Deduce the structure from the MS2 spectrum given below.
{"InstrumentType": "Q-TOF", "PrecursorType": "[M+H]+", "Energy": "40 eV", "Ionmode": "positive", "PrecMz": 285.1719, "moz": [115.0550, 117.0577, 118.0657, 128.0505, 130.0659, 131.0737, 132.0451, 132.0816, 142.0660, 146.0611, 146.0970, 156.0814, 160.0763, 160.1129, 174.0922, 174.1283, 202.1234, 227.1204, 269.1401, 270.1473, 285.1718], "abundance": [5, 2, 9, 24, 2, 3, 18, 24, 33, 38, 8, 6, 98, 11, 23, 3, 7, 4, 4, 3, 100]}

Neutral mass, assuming [M+H]+: 285.1719 - 1.0073 = 284.1646 Da.
Entry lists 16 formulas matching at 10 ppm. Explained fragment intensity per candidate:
C13H21FN4O2 -0.8 ppm, 20%
C8H22ClFN8 +2.2 ppm, 71%
C16H20N4O +3.2 ppm, 99%
C9H17FN10 +8.6 ppm, 37%
Most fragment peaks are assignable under C16H20N4O, so it is kept (+3.2 ppm, RDBE 9).
Subformula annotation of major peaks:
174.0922 C11H12NO+, loss of C5H9N3
160.1129 C11H14N+, loss of C5H7N3O
160.0763 C10H10NO+, loss of C6H11N3
146.0611 C9H8NO+, loss of C7H13N3
142.0660 C10H8N+, loss of C6H13N3O
132.0816 C9H10N+, loss of C7H11N3O
132.0451 C8H6NO+, loss of C8H15N3
128.0505 C9H6N+, loss of C7H15N3O
118.0657 C8H8N+, loss of C8H13N3O
Correct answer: Cn1nncc1C(=O)N1CCCC(C)(C)c2ccccc21 with formula C16H20N4O
